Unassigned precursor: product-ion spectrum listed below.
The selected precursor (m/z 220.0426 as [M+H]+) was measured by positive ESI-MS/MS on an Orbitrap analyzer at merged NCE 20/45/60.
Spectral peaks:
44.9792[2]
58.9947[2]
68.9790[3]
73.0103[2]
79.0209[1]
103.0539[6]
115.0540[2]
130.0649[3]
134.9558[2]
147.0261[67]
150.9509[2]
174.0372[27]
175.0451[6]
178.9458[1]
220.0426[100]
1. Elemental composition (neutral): C11H9NO2S
2. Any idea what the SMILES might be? O=C(O)Cc1scnc1-c1ccccc1
